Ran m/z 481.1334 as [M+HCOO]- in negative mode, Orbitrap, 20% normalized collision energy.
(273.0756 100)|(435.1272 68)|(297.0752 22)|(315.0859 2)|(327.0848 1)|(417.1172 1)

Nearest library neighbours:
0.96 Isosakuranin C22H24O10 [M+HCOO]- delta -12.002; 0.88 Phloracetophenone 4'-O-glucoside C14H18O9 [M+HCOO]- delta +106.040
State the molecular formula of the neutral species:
C21H24O10
What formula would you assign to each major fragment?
435.1272 C21H23O10-, 297.0752 C17H13O5-, 273.0756 C15H13O5-
Inferred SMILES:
c1(O)ccc(CCC(=O)c2c(O)cc(OC3OC(CO)C(O)C(O)C3O)cc2O)cc1
Molecule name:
Trilobatin
Reported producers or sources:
Lithocarpus polystachyus, Lithocarpus litseifolius, Lithocarpus pachyphyllus and 2 more
